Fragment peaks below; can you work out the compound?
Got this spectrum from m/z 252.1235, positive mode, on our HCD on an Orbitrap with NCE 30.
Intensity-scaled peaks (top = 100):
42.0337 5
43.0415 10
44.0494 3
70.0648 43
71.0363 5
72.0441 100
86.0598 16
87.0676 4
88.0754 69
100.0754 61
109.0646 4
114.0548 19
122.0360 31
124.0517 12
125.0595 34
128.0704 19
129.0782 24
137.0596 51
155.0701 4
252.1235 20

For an [M+H]+ ion, the uncharged species has mass 252.1235 - 1.0073 = 251.1162 Da.
Filtering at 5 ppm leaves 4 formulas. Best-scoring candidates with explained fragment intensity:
C13H17NO4 +1.9 ppm, 100%
C10H18FNO5 -2.7 ppm, 74%
C11H19F2NOS +2.7 ppm, 63%
C14H13N5 -3.5 ppm, 12%
Most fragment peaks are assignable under C13H17NO4, so it is kept (+1.9 ppm, RDBE 6).
Fragments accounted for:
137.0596 C8H9O2+, loss of C5H9NO2
100.0754 C5H10NO+, loss of C8H8O3
88.0754 C4H10NO+, loss of C9H8O3
72.0441 C3H6NO+, loss of C10H12O3
70.0648 C4H8N+, loss of C9H10O4
Cleaved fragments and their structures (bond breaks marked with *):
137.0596 *COc1ccccc1OC
100.0754 *C(=O)N1CC(*)(C)C1
88.0754 *N1CC(C)(O)C1
72.0441 *N1CC(*)(O)C1
Result: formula C13H17NO4, SMILES COc1ccccc1OCC(=O)N1CC(C)(O)C1
